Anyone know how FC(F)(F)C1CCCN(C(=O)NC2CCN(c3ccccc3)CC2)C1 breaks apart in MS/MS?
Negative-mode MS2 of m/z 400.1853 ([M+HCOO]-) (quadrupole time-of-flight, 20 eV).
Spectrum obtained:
334.174 100
354.180 55
376.097 2
Ion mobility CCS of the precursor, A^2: 197.6
